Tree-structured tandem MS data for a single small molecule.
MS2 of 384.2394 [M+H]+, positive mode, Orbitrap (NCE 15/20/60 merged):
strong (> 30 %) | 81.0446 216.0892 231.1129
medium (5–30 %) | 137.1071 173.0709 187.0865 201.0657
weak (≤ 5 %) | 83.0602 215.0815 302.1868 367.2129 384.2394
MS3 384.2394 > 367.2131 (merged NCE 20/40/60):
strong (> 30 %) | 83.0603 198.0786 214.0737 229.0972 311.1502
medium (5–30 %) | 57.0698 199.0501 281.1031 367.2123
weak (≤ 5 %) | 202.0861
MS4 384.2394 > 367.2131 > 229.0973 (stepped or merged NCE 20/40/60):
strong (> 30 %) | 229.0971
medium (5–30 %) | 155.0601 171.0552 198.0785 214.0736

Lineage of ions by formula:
C21H30N5O2+ -(H3N)-> C21H27N4O2+ -(C8H14N2)-> C13H13N2O2+
{"formula": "C21H29N5O2", "smiles": "COc1cc(OC)cc(C(NCc2cnn(C(C)(C)C)c2)c2nccn2C)c1"}
